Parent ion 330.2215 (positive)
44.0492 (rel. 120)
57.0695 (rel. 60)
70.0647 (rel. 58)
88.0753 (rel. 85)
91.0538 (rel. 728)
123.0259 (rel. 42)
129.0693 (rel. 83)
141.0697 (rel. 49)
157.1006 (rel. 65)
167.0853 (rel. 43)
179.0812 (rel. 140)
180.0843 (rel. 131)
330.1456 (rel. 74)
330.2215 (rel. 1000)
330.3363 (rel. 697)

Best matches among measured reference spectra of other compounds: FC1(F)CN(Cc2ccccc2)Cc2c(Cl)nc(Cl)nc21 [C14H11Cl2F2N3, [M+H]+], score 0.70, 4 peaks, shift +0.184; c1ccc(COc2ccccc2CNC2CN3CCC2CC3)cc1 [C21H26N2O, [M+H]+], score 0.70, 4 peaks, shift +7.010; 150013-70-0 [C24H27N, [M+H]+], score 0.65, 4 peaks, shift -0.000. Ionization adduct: [M+H-H2O]+. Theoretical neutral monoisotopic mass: 347.2249. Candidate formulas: C16H30F5NO (+0.1 ppm), C24H29NO (-0.4 ppm), C16H31ClFN5 (-1.2 ppm), C19H29F4N (+3.4 ppm); 9 CHNOPSFCl formulas within 5 ppm. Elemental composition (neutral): C24H29NO. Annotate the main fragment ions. 157.1006 C12H13+, 129.0693 C10H9+, 91.0538 C7H7+, 57.0695 C4H9+, 44.0492 C2H6N+. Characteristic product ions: 91.0538 = benzyl/tropylium; 57.0695 = butyl cation. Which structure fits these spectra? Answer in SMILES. CN(CC#CCC(O)(c1ccccc1)C1CCCC1)Cc1ccccc1. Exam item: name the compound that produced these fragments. 5-[benzyl(methyl)amino]-1-cyclopentyl-1-phenylpent-3-yn-1-ol. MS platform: Orbitrap ID-X. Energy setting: NCE 20/30/60 merged.
